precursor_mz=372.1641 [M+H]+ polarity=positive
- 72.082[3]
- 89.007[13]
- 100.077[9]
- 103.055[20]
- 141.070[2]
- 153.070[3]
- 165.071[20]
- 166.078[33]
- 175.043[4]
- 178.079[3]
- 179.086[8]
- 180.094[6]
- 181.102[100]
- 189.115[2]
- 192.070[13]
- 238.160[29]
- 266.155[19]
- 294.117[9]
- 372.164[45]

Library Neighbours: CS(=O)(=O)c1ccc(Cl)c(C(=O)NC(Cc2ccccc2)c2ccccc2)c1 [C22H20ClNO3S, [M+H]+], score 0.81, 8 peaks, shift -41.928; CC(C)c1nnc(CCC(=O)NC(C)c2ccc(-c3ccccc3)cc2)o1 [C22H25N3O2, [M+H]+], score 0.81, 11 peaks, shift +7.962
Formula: C21H25NO3S
Fragments: 266.155 C18H20NO+, 238.160 C17H20N+, 192.070 C7H14NO3S+, 181.102 C14H13+, 166.078 C13H10+, 165.071 C13H9+, 103.055 C8H7+, 89.007 C3H5OS+
Smiles: CC(C)(C(=O)NCC(c1ccccc1)c1ccccc1)S(=O)(=O)C1CC1
Instrument: Bruker timsTOF Pro 2
Collision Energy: 20/40/60 eV combined
Ccs: 188.3
